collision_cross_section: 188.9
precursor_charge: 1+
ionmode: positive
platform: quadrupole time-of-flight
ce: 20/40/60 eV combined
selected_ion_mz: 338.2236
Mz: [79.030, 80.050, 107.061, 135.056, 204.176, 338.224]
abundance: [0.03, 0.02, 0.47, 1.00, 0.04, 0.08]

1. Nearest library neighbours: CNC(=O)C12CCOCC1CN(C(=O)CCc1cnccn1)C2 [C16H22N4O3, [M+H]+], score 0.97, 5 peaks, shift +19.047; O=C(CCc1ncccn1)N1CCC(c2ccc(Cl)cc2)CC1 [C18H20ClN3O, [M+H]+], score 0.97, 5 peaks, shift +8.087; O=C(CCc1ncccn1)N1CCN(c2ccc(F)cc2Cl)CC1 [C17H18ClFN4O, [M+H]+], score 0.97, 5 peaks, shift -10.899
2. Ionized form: [M+H]+
3. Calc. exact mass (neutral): 337.2154
4. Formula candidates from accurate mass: C19H32NO2P (-2.2 ppm), C21H27N3O (+2.7 ppm), C16H27F4N3 (+6.6 ppm); 17 CHNOPSFCl formulas within 10 ppm
5. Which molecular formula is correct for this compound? C21H27N3O
6. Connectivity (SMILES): CC(C)c1ccc(C2CCCCN2C(=O)CCc2cnccn2)cc1
7. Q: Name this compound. 1-{2-[4-(propan-2-yl)phenyl]piperidin-1-yl}-3-(pyrazin-2-yl)propan-1-one
